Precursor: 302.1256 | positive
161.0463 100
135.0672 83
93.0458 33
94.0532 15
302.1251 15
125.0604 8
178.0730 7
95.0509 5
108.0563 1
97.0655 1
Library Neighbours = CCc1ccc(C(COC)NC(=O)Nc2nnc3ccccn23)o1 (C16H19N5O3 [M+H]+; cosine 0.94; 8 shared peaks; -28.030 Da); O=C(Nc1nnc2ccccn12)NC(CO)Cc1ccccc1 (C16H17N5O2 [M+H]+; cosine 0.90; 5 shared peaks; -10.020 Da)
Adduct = [M+H]+
Candidate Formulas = C14H15N5O3 (+2.8 ppm), C11H21F2NO4S (+7.9 ppm), C14H18ClF2N3 (+8.6 ppm); 33 CHNOPSFCl formulas within 10 ppm
Formula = C14H15N5O3
Precursor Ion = C14H16N5O3+
Groups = methoxy; urea; pyridine; furan
Smiles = COCC(NC(=O)Nc1nnc2ccccn12)c1ccco1
Instrument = Bruker timsTOF Pro 2
Collision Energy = stepped 20/40/60 eV
Ccs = 170.0
